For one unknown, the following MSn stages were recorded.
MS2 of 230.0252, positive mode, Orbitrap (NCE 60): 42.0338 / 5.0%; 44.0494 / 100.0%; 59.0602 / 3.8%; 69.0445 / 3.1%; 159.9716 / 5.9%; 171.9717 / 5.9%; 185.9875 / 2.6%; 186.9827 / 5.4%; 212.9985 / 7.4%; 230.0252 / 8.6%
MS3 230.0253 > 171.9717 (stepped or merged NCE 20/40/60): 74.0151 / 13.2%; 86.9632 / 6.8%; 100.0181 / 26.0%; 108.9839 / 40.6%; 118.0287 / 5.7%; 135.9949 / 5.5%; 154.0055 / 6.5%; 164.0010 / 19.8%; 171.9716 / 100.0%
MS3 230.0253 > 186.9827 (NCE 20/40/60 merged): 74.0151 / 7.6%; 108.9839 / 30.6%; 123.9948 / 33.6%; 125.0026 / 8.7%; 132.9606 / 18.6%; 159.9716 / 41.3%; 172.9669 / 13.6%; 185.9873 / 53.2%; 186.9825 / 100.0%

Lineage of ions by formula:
C9H10Cl2N3+ -(C2H6N2)-> C7H4Cl2N+
C9H10Cl2N3+ -(C2H5N)-> C7H5Cl2N2+
Adduct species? [M+H]+. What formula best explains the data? C9H9Cl2N3. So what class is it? Benzene and substituted derivatives / Halobenzenes. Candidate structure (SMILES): Clc1cccc(Cl)c1NC1=NCCN1. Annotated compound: clonidine.
